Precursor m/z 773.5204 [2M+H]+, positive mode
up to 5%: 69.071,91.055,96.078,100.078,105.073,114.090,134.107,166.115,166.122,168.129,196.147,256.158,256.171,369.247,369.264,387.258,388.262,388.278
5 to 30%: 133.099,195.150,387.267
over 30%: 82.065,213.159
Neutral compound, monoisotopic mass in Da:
386.2569
What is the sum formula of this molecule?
C23H34N2O3
What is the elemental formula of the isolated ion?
C46H69N4O6+
Top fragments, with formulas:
213.159 C11H21N2O2+; 195.150 C11H19N2O+; 82.065 C5H8N+
Q: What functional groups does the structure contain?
amide; alcohol; benzene ring; pyrrolidine
Which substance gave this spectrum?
N-{[3-hydroxy-1-(4-methyl-3-phenylpentanoyl)pyrrolidin-3-yl]methyl}-1-methylcyclobutane-1-carboxamide
Compound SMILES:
CC(C)C(CC(=O)N1CCC(O)(CNC(=O)C2(C)CCC2)C1)c1ccccc1
MS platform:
Bruker timsTOF Pro 2
Energy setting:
60 eV
Collision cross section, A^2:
284.8
